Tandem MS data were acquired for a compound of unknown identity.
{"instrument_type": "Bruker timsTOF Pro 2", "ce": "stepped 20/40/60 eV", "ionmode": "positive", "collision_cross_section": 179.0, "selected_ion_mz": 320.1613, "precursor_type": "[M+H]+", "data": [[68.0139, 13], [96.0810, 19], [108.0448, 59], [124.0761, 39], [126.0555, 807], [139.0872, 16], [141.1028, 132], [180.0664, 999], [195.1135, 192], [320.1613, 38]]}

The [M+H]+ assignment implies a neutral mass of 320.1613 - 1.0073 = 319.1540 Da.
Against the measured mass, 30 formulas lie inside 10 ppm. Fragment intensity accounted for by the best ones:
C16H21N3O4 +2.6 ppm, 99%
C11H22ClN7O2 +5.2 ppm, 99%
C10H22N7O3P +5.8 ppm, 99%
Tied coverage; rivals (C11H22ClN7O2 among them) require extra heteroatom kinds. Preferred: C16H21N3O4, +2.6 ppm, RDBE 8.
Explained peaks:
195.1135 C10H15N2O2+, loss of C6H7NO2
180.0664 C9H10NO3+, loss of C7H12N2O
141.1028 C7H13N2O+, loss of C9H9NO3
126.0555 C6H8NO2+, loss of C10H14N2O2
124.0761 C7H10NO+, loss of C9H12N2O3
108.0448 C6H6NO+, loss of C10H16N2O3
Match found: C16H21N3O4 / Cc1cc(O)cc(=O)n1CCC(=O)N1CCCC2C(=O)NCC21
